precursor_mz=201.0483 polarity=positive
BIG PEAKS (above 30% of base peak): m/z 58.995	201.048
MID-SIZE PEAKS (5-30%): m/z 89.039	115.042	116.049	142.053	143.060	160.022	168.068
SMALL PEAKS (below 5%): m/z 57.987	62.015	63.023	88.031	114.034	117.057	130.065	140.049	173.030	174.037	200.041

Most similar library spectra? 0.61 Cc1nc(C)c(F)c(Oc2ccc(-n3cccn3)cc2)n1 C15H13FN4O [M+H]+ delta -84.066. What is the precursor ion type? [M+H]+. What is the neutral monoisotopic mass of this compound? 200.0408. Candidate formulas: C5H7F3N2O3 (+0.7 ppm), C11H8N2S (+1.0 ppm), C9H10FO2P (+3.9 ppm), C8H9FN2OS (-4.7 ppm); 7 CHNOPSFCl formulas within 5 ppm. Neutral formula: C11H8N2S. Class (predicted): Indoles. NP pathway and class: Alkaloids > Tryptophan alkaloids > Simple indole alkaloids. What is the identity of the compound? Camalexin. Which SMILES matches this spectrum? c1ccc2c(-c3nccs3)c[nH]c2c1. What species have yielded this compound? Camelina sativa, Arabidopsis thaliana. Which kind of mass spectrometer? Orbitrap ID-X, MSn scans merged into one pseudo-MS2. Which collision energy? stepped or merged NCE 20/40/60.
